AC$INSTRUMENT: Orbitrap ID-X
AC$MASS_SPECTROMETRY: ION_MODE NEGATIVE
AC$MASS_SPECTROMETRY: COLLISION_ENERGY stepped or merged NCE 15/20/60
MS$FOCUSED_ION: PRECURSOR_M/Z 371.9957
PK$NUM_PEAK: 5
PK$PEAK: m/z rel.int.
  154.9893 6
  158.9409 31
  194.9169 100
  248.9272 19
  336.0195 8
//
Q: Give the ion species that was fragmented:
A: [M+Cl]-
Q: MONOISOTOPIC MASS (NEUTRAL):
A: 337.0272
Q: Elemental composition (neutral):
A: C16H13Cl2NO3
Q: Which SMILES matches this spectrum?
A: Cc1ccc(Cl)cc1NC(=O)COC(=O)c1cccc(Cl)c1
